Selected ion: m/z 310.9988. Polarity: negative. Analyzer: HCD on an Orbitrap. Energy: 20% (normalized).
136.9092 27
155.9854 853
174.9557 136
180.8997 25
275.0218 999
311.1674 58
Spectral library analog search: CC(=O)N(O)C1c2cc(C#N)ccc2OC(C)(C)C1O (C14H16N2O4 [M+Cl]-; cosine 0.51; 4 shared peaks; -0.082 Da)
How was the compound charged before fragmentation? [M+Cl]-
Monoisotopic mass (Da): 276.0302
Formula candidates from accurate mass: C9H13ClF3O2P (+0.1 ppm), C11H13FO3S2 (+1.4 ppm), C8H18Cl2N2S2 (+2.0 ppm), C13H9ClN2O3 (-2.8 ppm), C13H12Cl2F2 (+3.6 ppm); 23 CHNOPSFCl formulas within 5 ppm
Assigned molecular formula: C13H9ClN2O3
Assign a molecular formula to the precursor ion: C13H9Cl2N2O3-
Structure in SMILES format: [O-][N+](=O)c1ccc(Cl)c(C(=O)Nc2ccccc2)c1
Proposed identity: 2-Chloro-5-nitro-N-phenylbenzamide
